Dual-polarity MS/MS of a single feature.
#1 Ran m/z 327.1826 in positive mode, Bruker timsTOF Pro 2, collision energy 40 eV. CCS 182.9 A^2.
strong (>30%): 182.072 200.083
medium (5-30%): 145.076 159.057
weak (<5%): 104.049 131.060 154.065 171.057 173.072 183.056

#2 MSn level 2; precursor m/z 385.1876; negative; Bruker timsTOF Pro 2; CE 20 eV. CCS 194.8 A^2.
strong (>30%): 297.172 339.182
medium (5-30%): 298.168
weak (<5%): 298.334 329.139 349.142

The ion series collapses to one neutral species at 326.1753 from 327.1826 as [M+H]+, 326.1737 from 385.1876 as [M+CH3COO]-.
{"formula": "C18H22N4O2", "fragments": "from the [M+H]+ precursor, 200.083 C11H10N3O+; 182.072 C11H8N3+; 145.076 C9H9N2+", "smiles": "Cn1cc(NC(=O)N2CCOC3(CCC3)C2)c(-c2ccccc2)n1"}
